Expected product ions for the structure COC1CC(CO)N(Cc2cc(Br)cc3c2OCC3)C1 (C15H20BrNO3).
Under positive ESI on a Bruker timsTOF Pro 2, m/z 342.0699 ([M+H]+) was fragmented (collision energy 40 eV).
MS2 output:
strong (>30%): 210.976
medium (5-30%): 132.057 104.063
weak (<5%): 131.050 182.980
Collision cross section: 169.5
